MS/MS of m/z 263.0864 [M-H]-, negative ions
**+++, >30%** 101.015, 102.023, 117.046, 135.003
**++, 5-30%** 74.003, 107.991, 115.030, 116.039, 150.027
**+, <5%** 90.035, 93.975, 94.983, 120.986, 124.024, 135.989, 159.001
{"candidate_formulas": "C11H10F2N6 (+0.7 ppm), C13H16N2O2S (+1.6 ppm), C10H15ClF2N4 (-6.3 ppm); 24 CHNOPSFCl formulas within 10 ppm", "formula": "C13H16N2O2S", "fragments": "150.027 C7H6N2S-, 135.003 C6H3N2S-, 120.986 C5HN2S-, 107.991 C5H2NS-", "rdbe": "7", "smiles": "CCc1cc(C#N)c(NC(=O)C(OC)C2CC2)s1", "instrument": "Bruker timsTOF Pro 2", "collision_energy": "60 eV", "ccs": "164.9"}
